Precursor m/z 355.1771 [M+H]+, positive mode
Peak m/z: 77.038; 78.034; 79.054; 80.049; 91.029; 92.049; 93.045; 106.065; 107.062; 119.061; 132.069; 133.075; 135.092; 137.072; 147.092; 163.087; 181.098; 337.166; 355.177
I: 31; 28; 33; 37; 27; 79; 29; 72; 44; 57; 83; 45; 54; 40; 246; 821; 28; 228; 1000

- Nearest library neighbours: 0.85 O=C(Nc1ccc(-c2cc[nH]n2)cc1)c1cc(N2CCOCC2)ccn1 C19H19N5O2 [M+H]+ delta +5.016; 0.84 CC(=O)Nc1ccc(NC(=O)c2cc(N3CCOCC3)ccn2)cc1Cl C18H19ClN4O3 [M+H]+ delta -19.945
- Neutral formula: C19H22N4O3
- Which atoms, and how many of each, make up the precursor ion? C19H23N4O3+
- Detected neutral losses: H2O (water) to 337.166
- Proposed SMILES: CC(=O)Nc1ccc(NC(=O)c2cc(N3CCOCC3)ccn2)cc1C
- MS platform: Bruker timsTOF Pro 2
- Collision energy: stepped 20/40/60 eV
- Collision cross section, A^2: 180.3
